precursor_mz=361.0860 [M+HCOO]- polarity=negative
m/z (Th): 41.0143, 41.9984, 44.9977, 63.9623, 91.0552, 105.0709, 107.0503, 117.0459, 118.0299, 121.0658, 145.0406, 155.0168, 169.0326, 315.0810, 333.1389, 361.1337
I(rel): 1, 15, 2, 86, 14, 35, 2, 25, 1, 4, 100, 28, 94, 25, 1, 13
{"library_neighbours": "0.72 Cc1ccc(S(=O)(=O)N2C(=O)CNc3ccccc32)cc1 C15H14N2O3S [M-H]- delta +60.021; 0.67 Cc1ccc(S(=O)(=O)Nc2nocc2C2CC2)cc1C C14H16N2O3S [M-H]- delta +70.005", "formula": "C16H16N2O3S", "precursor_ion": "C17H17N2O5S-", "diagnostic_ions": "41.9984 = cyanate", "smiles": "Cc1ccc(S(=O)(=O)N2CC(=O)Nc3ccccc32)cc1C", "instrument": "Orbitrap ID-X, MSn scans merged into one pseudo-MS2", "collision_energy": "stepped or merged NCE 20/40/45/60"}
